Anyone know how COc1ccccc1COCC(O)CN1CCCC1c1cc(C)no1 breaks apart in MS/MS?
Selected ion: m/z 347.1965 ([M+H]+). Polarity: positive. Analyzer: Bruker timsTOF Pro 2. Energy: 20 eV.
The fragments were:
strong (>30%): 121.0653 [C8H9O+] 144.1025 [C7H14NO2+]
medium (5-30%): 91.0545 [C7H7+] 225.1237 [C11H17N2O3+] 347.1974 [C19H27N2O4+]
weak (<5%): 93.0703 [C7H9+]
CCS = 176.0
